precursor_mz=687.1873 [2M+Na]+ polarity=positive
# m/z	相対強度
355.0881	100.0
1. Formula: C14H15F3N2O4
2. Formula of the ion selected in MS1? C28H30F6N4NaO8+
3. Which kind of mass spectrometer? Bruker timsTOF Pro 2
4. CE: 40 eV
5. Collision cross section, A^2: 224.2
